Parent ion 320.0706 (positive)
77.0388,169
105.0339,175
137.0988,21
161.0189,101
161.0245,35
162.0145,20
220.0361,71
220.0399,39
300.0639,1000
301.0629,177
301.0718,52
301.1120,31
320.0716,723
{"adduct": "[M+Na]+", "formula": "C14H13F2NO4", "fragments": "301.0718 C14H13FNNaO4+; 300.0639 C14H12FNNaO4+; 220.0361 C12H7NNaO2+; 105.0339 C7H5O+; 77.0388 C6H5+", "smiles": "COCc1ccc(C(=O)Nc2cccc(OC(F)F)c2)o1", "instrument": "Bruker timsTOF Pro 2", "collision_energy": "stepped 20/40/60 eV", "ccs": "176.4"}
